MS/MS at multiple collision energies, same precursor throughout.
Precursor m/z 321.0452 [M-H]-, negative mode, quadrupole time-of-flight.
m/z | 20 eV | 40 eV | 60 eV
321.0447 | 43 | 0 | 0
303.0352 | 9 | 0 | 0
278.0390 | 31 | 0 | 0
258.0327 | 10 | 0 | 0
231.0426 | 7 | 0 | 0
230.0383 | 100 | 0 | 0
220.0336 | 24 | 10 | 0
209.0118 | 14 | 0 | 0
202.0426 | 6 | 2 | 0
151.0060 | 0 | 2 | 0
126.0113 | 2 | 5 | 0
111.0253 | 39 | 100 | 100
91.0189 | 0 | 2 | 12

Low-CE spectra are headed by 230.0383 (C13H9ClNO-); high-CE spectra are headed by 111.0253 (C6H4FO-).
Molecular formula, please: C15H12ClFN2O3
Any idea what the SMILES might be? NC(=O)c1c(Cl)cccc1NC(=O)COc1ccccc1F
